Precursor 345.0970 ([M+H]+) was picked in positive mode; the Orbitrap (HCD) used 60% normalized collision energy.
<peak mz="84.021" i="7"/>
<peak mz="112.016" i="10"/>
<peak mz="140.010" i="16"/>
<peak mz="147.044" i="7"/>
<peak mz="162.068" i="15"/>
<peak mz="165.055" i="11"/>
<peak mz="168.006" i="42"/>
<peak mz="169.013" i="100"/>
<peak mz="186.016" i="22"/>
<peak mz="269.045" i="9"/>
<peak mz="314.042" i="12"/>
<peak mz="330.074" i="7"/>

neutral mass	344.0896
formula	C18H16O7
fragments	330.074 C17H14O7+; 314.042 C16H10O7+; 269.045 C15H9O5+; 165.055 C9H9O3+; 147.044 C9H7O2+
np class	Shikimates and Phenylpropanoids > Flavonoids
smiles	COc1ccc(-c2cc(=O)c3c(O)c(OC)c(O)cc3o2)cc1OC
name	Eupatilin
reported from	Chrysanthemum indicum, Artemisia argyi, Centaurea cuneifolia, among others
